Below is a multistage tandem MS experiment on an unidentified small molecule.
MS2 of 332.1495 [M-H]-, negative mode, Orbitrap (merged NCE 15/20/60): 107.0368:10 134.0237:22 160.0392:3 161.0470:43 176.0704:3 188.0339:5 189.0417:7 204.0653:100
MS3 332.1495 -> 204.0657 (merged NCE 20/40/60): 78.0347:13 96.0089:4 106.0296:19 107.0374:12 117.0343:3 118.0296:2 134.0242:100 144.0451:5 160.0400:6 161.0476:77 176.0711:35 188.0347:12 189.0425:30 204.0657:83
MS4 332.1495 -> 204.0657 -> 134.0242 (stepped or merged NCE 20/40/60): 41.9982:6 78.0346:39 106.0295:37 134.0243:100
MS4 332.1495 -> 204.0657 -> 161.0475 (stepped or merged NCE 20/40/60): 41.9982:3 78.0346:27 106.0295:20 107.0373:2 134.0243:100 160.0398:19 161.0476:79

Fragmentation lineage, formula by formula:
C18H22NO5- -(C7H12O2)-> C11H10NO3- -(C4H6O)-> C7H4NO2-
C18H22NO5- -(C7H12O2)-> C11H10NO3- -(C2H3O)-> C9H7NO2-
Elemental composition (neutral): C18H23NO5. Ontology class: Benzenoids > Benzene and substituted derivatives > Anilides. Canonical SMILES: COc1ccc(NC(=O)C2CC(=O)OC23CCOC(C)(C)C3)cc1. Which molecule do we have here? N-(4-methoxyphenyl)-7,7-dimethyl-2-oxo-1,8-dioxaspiro[4.5]decane-4-carboxamide.
